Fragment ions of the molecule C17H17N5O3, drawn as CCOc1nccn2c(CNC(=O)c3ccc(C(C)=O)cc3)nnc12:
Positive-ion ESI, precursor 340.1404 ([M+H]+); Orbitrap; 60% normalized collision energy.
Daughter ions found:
**Tall [30-100%]** 147.044
**Medium [5-30%]** 91.054; 119.049; 137.045; 149.045
**Short [0-5%]** 82.040; 137.059
